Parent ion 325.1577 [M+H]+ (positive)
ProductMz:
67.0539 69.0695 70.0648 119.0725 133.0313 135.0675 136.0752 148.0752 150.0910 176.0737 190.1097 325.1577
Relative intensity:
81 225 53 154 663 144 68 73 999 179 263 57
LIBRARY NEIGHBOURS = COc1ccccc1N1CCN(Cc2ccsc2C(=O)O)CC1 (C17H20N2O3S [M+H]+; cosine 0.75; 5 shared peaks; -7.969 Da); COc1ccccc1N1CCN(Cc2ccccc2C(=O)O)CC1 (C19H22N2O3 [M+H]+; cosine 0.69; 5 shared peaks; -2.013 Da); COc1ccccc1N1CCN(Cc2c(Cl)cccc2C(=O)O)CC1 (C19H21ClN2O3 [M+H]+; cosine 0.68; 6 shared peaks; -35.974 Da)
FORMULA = C16H24N2O3S
FRAGMENTS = 190.1097 C11H14N2O+; 150.0910 C9H12NO+; 133.0313 C5H9O2S+
SMILES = COc1cccc(N2CCN(CC3CCS(=O)(=O)C3)CC2)c1
NAME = 3-{[4-(3-methoxyphenyl)piperazin-1-yl]methyl}-1lambda6-thiolane-1,1-dione
INSTRUMENT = Orbitrap ID-X
COLLISION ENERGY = NCE 60%
